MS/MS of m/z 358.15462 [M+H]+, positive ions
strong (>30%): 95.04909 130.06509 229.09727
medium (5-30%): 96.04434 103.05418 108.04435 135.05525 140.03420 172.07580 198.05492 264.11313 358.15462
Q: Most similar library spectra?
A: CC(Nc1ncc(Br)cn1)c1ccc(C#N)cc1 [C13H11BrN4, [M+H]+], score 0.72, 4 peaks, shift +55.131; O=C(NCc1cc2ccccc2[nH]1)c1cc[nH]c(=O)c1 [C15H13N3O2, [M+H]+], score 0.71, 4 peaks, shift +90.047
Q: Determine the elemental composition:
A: C22H19N3O2
Q: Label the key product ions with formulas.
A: 264.11313 C16H14N3O+; 229.09727 C13H13N2O2+; 198.05492 C12H8NO2+; 130.06509 C9H8N+; 95.04909 C6H7O+
Q: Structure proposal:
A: CN(Cc1cc2ccccc2[nH]1)C(=O)c1cnccc1Oc1ccccc1
Q: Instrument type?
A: Orbitrap ID-X, MSn scans merged into one pseudo-MS2
Q: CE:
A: stepped or merged NCE 20/30/40/60
